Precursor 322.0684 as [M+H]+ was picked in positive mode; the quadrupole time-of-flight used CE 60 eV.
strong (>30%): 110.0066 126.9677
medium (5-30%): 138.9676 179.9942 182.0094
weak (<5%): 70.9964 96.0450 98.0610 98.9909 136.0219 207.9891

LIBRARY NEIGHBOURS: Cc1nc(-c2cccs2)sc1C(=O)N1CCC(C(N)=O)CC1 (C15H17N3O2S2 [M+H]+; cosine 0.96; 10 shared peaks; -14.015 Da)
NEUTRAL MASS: 321.0606
FORMULA: C14H15N3O2S2
FRAGMENTS: 207.9891 C9H6NOS2+; 182.0094 C8H8NS2+; 179.9942 C8H6NS2+; 110.0066 C5H4NS+; 98.0610 C5H8NO+
GROUPS: amide; pyrrolidine; thiophene; thiazole
SMILES: C1CN(C(=O)c2sc(-c3cccs3)nc2C)CC1C(N)=O
NAME: 1-[4-methyl-2-(thiophen-2-yl)-1,3-thiazole-5-carbonyl]pyrrolidine-3-carboxamide
